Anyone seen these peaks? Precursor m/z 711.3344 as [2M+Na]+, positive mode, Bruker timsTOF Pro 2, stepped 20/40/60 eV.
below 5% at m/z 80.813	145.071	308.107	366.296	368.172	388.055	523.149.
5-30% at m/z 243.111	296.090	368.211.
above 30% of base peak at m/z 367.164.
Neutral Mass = 344.1736
Precursor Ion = C38H48N4NaO8+
Formula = C19H24N2O4
Rdbe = 9
Smiles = COc1ccc(OCC(=O)NCC(c2ccco2)N2CCCC2)cc1
